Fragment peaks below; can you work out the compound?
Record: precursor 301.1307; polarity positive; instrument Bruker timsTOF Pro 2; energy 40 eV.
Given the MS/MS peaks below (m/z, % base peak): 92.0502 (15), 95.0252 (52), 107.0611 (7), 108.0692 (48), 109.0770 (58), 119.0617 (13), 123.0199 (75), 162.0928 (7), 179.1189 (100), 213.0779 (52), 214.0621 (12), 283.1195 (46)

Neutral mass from [M+H]+: 301.1307 - 1.0073 = 300.1234 Da.
Q: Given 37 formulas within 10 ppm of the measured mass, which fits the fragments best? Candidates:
C15H16N4O3 +3.9 ppm, 100%
C10H17ClN8O +6.8 ppm, 89%
C9H17N8O2P +7.4 ppm, 100%
Tie-break: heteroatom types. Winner C15H16N4O3 (+3.9 ppm, RDBE 10); runner-up C9H17N8O2P needs more element kinds.
Fragment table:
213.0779 C11H9N4O+, loss of C4H8O2
179.1189 C10H15N2O+, loss of C5H2N2O2
123.0199 C5H3N2O2+, loss of C10H14N2O
109.0770 C6H9N2+, loss of C9H8N2O3
95.0252 C4H3N2O+, loss of C11H14N2O2
Matched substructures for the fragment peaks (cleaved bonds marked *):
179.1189 *Nc1ccc(NC(=O)C(C)C)cc1
123.0199 *C(=O)c1ccc(=O)[nH]n1
109.0770 *Nc1ccc(N*)cc1
95.0252 *c1ccc(=O)[nH]n1
The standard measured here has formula C15H16N4O3 and structure CC(C)C(=O)Nc1ccc(NC(=O)c2ccc(=O)[nH]n2)cc1.
